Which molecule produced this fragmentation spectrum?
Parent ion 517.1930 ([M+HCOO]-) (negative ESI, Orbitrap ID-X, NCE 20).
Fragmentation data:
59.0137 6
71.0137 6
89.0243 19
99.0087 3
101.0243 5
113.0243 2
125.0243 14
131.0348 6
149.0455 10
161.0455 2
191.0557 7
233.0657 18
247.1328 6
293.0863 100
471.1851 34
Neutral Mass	472.1945
Precursor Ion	C23H33O13-
Fragments	471.1851 C22H31O11-; 293.0863 C11H17O9-; 233.0657 C9H13O7-; 125.0243 C6H5O3-; 89.0243 C3H5O3-
Neutral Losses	CH2O2 (formic acid from the adduct) to 471.1851
Diagnostic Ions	59.0137 = acetate or sugar cross-ring ion
Formula	C22H32O11
Rdbe	7
Class	Carbohydrates and carbohydrate conjugates
Groups	phenol, alcohol, glycoside, benzene ring, prenyl
Smiles	CC(C)=CCc1cc(OC2OC(COC3OCC(O)(CO)C3O)C(O)C(O)C2O)ccc1O
